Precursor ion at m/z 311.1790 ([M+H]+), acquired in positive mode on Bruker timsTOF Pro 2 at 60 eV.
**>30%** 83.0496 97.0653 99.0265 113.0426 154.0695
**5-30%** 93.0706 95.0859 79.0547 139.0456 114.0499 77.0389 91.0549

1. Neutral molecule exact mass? 310.1715
2. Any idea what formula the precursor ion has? C16H27N2O2S+
3. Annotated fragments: 154.0695 C8H12NS+, 97.0653 C6H9O+, 95.0859 C7H11+, 93.0706 C7H9+, 83.0496 C5H7O+
4. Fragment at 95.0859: C7H11+
5. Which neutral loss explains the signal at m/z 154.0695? C8H15NO2
6. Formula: C16H26N2O2S
7. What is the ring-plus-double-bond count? 5
8. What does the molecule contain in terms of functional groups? amide; thiazole
9. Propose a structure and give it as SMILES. CC(C(=O)NCc1nc(C(C)(C)C)cs1)C1CCOCC1
